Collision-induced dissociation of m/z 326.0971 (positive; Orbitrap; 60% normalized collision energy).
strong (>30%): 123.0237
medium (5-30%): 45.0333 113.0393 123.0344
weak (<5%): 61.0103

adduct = [M+H]+
candidate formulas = C14H16FN3O3S (+0.6 ppm), C14H14ClF2N5 (-2.3 ppm), C11H17F2N3O4S (-3.0 ppm), C8H19Cl2F2N5O2 (+4.4 ppm), C9H16F5N3O2S (+4.6 ppm); 34 CHNOPSFCl formulas within 5 ppm
formula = C14H16FN3O3S
smiles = CCOCCSc1nnc(CNC(=O)c2ccc(F)cc2)o1
